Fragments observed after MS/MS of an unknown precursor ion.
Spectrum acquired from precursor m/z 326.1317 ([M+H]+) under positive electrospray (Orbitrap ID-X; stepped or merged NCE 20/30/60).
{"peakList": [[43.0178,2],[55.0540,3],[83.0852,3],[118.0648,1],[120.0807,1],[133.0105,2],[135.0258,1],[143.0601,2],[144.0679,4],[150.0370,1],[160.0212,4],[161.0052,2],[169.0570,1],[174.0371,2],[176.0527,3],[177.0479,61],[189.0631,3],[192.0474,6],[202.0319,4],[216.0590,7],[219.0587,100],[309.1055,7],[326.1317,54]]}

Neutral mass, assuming [M+H]+: 326.1317 - 1.0073 = 325.1244 Da.
At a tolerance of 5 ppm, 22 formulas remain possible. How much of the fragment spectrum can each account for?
C8H17F2N9OS -0.2 ppm, 98%
C10H15N9O4 -0.9 ppm, 99%
C18H19N3OS -1.4 ppm, 98%
C15H20FN3O2S -4.9 ppm, 99%
Tie-break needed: C18H19N3OS = C10H15N9O4 on fragment coverage. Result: C18H19N3OS (-1.4 ppm, RDBE 11).
Top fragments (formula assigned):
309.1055 C18H17N2OS+, loss of ammonia (H3N)
219.0587 C11H11N2OS+, loss of C7H9N
216.0590 C11H10N3S+, loss of C7H10O
202.0319 C11H8NOS+, loss of C7H12N2
177.0479 C9H9N2S+, loss of C9H11NO
55.0540 C4H7+, loss of C14H13N3OS
Compound: s1c2c(c3c(=O)[nH]c(CNc4ccc(C)cc4)nc13)CCCC2; Formula: C18H19N3OS
